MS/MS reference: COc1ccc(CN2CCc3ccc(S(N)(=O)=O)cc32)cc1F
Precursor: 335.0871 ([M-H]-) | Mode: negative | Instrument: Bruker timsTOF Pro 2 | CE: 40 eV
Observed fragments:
{131.062(37)|169.021(196)|195.024(1000)|196.031(362) "C8H8N2O2S-"}
CCS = 184.8
